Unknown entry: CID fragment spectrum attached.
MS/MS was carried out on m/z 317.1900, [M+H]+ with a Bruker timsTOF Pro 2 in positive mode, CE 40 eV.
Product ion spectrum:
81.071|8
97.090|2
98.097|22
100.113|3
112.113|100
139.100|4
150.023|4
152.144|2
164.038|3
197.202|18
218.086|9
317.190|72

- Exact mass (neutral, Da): 316.1821
- What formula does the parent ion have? C15H29N2O3S+
- Key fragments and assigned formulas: 218.086 C9H16NO3S+, 197.202 C12H25N2+, 150.023 C4H8NO3S+, 139.100 C8H13NO+, 112.113 C7H14N+, 98.097 C6H12N+, 81.071 C6H9+
- What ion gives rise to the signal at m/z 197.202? C12H25N2+
- Which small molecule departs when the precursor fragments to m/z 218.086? C6H13N
- Predicted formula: C15H28N2O3S
- DBE: 3
- Substructure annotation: amide; tertiary amine; piperidine
- Best-matching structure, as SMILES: CS(=O)(=O)CC(=O)N1CCCC(CN2CCCCCC2)C1
- Best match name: 1-{3-[(azepan-1-yl)methyl]piperidin-1-yl}-2-methanesulfonylethan-1-one
